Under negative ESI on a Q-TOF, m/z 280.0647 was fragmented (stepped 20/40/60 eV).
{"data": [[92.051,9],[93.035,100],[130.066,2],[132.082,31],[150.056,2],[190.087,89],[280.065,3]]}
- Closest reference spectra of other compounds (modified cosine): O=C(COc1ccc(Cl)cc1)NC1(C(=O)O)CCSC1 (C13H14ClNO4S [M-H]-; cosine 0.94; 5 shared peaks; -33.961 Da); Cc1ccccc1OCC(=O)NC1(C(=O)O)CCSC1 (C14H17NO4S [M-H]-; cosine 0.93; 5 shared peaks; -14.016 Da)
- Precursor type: [M-H]-
- Which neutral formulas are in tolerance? C13H15NO4S (-0.7 ppm), C14H8FN5O (+2.4 ppm), C13H13ClFN3O (-4.1 ppm), C9H8F5N5 (+7.1 ppm), C9H17ClN3O3P (+8.4 ppm); 31 CHNOPSFCl formulas within 10 ppm
- Molecular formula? C13H15NO4S
- What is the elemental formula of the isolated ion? C13H14NO4S-
- Which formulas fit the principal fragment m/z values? 190.087 C11H12NO2-; 132.082 C9H10N-; 93.035 C6H5O-
- Determine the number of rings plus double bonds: 7
- Enter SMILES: C1SCCC1(NC(=O)COc1ccccc1)C(=O)O
